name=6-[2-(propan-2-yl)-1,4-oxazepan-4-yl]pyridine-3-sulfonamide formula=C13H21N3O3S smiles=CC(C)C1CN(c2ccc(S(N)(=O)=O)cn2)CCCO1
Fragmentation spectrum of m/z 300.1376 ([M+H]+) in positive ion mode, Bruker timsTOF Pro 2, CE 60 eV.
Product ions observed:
Dominant (above 30% of base peak) at m/z 78.0344, 106.0530, 119.0608, 120.0686, 186.0336, 200.0490.
Intermediate (5-30%) at m/z 80.0494, 92.0499, 93.0451, 105.0450, 118.0529, 131.0607, 133.0766, 134.0841, 157.0072, 198.0334.
